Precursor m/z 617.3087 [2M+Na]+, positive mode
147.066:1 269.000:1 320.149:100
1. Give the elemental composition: C16H19N5O
2. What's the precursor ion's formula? C32H38N10NaO2+
3. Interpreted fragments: 320.149 C16H19N5NaO+
4. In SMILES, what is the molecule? CCN(CC)C(=O)Cn1c(C)nnc1-c1cccc(C#N)c1
5. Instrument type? Bruker timsTOF Pro 2
6. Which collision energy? 40 eV
7. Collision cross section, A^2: 231.8
